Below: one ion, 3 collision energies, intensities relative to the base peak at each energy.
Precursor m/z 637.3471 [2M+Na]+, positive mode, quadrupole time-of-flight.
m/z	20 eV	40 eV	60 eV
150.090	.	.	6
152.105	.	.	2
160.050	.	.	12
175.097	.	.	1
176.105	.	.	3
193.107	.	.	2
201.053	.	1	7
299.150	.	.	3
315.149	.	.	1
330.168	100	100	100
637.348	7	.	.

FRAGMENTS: 330.168 C17H25NNaO4+, 160.050 C8H9NaO2+
FORMULA: C17H25NO4
SMILES: COc1cc(C)ccc1OCC(=O)N1CCCC(C)(O)CC1
